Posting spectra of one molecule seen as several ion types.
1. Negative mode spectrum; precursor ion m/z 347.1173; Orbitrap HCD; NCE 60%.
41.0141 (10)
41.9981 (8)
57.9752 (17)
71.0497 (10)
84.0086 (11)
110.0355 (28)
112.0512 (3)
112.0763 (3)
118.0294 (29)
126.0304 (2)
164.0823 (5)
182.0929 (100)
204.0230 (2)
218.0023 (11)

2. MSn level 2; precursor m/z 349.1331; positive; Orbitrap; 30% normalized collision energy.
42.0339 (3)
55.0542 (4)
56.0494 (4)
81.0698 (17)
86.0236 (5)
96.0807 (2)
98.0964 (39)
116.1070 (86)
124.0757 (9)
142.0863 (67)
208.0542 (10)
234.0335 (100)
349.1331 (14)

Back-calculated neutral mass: 348.1246 from 347.1173 as [M-H]-; 348.1258 from 349.1331 as [M+H]+.
Which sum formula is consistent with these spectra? C16H20N4O3S. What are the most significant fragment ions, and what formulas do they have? from the [M+H]+ precursor, 234.0335 C10H8N3O2S+; 142.0863 C7H12NO2+; 116.1070 C6H14NO+; 98.0964 C6H12N+; 81.0698 C6H9+. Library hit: 4-hydroxy-N-[5-(4-methoxyphenyl)-1,3,4-thiadiazol-2-yl]-3,3-dimethylpyrrolidine-1-carboxamide. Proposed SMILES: COc1ccc(-c2nnc(NC(=O)N3CC(O)C(C)(C)C3)s2)cc1.
